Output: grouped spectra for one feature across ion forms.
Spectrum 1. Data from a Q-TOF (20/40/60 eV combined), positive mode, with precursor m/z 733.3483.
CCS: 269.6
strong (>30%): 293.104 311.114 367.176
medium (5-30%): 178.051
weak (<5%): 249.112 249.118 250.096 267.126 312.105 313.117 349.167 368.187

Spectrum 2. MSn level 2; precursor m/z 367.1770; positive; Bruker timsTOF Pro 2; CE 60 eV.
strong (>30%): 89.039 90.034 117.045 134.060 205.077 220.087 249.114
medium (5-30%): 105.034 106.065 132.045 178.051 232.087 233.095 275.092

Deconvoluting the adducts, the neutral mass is 366.1705 from 733.3483 as [2M+H]+, 366.1697 from 367.1770 as [M+H]+.
1. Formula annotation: C20H22N4O3
2. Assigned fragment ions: from the [2M+H]+ precursor, 367.176 C20H23N4O3+, 311.114 C16H15N4O3+, 293.104 C16H13N4O2+, 178.051 C9H8NO3+
3. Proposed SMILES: CC(C)(C)OC(=O)NCc1ccc(C(=O)Nc2cccc3cn[nH]c23)cc1
